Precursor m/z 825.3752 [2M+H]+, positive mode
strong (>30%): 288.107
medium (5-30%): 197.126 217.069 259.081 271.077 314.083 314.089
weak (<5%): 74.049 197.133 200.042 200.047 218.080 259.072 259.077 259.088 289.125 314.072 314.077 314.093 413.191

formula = C18H23F3N6O2
smiles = O=C(CCNC(=O)NC1CCCCC1)NCc1nnc2ccc(C(F)(F)F)cn12
name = 3-[(cyclohexylcarbamoyl)amino]-N-{[6-(trifluoromethyl)-[1,2,4]triazolo[4,3-a]pyridin-3-yl]methyl}propanamide
instrument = Bruker timsTOF Pro 2
collision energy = 60 eV
ccs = 268.7
